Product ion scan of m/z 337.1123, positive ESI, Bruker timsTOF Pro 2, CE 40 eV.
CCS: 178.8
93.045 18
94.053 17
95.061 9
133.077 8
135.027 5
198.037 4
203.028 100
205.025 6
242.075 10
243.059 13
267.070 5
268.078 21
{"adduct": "[M+H]+", "formula": "C18H16N4OS", "fragments": "267.070 C14H11N4S+; 243.059 C13H11N2OS+; 203.028 C10H7N2OS+; 198.037 C12H8NS+; 95.061 C5H7N2+; 94.053 C5H6N2+; 93.045 C5H5N2+", "rdbe": "13", "smiles": "c1(C(=O)N(CC=C)c2nc(-c3ccccc3)cs2)cc(C)ncn1", "name": "6-methyl-N-(4-phenyl-1,3-thiazol-2-yl)-N-(prop-2-en-1-yl)pyrimidine-4-carboxamide"}
